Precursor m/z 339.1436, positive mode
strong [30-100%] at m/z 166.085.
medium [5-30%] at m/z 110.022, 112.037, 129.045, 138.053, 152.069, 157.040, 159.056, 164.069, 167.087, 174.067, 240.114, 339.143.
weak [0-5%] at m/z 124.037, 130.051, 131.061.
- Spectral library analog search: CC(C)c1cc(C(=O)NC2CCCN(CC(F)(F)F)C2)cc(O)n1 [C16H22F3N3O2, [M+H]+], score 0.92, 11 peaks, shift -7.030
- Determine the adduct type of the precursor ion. [M+H]+
- Composition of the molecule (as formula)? C16H17F3N4O
- How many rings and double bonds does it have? 9
- Enter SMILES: FC(F)(F)CN1CCCC(NC(=O)c2ccnc3ccncc23)C1
- Instrument: Bruker timsTOF Pro 2
- Energy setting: 40 eV
- CCS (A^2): 176.0
